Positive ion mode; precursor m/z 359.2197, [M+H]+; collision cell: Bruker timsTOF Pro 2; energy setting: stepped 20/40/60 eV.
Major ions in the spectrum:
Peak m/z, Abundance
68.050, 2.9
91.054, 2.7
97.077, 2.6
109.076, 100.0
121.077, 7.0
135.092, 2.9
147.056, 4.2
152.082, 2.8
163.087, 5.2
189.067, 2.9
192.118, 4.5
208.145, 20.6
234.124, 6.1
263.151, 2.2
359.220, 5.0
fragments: 234.124 C12H16N3O2+, 208.145 C11H18N3O+, 163.087 C9H11N2O+, 147.056 C8H7N2O+, 121.077 C7H9N2+, 109.076 C6H9N2+
formula: C18H26N6O2
rdbe: 9
groups: amide; lactam; pyrazole
smiles: CCN1C(=O)CCC(C(=O)NCc2cn(C)nc2C)C1c1ccnn1C
